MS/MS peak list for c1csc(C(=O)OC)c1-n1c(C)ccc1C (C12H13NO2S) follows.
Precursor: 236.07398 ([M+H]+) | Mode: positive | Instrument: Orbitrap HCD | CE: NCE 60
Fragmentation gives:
peaks = [(65.03848, 0.074, "C5H5+"), (91.05409, 0.155), (92.04932, 0.052, "C6H6N+"), (110.00579, 0.061), (110.05993, 0.049), (115.05413, 0.093), (117.05725, 0.068), (130.06525, 0.075), (131.07288, 0.068), (134.01848, 0.127), (135.02620, 0.055), (142.06512, 0.060), (143.07291, 0.124), (160.02153, 0.374, "C9H6NS+"), (161.02933, 0.190, "C9H7NS+"), (174.03725, 0.064, "C10H8NS+"), (176.05289, 0.215, "C10H10NS+"), (186.03734, 0.077, "C11H8NS+"), (188.01657, 0.083, "C10H6NOS+"), (189.02432, 1.000, "C10H7NOS+")]
